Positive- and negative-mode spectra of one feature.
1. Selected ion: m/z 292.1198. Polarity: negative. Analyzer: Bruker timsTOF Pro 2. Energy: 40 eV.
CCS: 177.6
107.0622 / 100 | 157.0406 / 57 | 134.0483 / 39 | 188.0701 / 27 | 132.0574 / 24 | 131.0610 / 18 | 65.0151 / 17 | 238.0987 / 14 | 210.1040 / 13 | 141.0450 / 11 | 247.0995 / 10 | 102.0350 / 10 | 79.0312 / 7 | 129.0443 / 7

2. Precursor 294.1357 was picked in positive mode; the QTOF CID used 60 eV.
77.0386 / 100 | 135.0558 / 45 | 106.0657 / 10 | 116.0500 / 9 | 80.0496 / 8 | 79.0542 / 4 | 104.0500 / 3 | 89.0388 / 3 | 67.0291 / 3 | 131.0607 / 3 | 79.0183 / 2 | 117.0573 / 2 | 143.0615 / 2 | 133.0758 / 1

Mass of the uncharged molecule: 293.1271 from 292.1198 as [M-H]-, 293.1284 from 294.1357 as [M+H]+.
Question: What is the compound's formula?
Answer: C16H15N5O
Question: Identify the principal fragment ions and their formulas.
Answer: from the [M+H]+ precursor, 135.0558 C7H7N2O+; 79.0542 C6H7+; 77.0386 C6H5+
Question: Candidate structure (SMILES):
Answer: c1ccccc1-n1cc(NC(=O)c2cc(C3CC3)[nH]n2)cn1
